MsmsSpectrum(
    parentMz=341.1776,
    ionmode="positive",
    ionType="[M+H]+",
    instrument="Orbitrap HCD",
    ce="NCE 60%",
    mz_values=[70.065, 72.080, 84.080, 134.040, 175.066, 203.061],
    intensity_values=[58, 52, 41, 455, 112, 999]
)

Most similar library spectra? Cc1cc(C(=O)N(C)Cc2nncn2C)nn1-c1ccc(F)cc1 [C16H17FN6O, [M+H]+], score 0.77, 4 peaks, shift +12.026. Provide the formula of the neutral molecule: C19H21FN4O. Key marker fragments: 70.065 = pyrrolinium (proline/pyrrolidine immonium). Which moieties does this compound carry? amide; tertiary amine; benzene ring; pyrrolidine; pyrazole; aryl fluoride; alkyne. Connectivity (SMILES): O=C(NCC#CCN1CCCC1)c1cc(-c2ccc(F)cc2)nn1C.
